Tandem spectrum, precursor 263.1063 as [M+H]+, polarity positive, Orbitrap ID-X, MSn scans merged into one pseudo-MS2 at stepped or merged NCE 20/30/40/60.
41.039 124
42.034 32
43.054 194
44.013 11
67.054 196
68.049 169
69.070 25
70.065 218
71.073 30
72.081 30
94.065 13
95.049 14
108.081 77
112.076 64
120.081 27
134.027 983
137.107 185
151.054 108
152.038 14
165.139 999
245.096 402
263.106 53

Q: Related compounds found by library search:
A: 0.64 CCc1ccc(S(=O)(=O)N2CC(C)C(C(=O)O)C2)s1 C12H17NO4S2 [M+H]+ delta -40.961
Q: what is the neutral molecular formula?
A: C10H18N2O4S
Q: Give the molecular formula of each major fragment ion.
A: 245.096 C10H17N2O3S+; 151.054 C4H11N2O2S+; 134.027 C4H8NO2S+; 70.065 C4H8N+; 68.049 C4H6N+; 67.054 C5H7+; 43.054 C3H7+; 41.039 C3H5+
Q: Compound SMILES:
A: O=C(O)C1CCC(NS(=O)(=O)N2CCCC2)C1
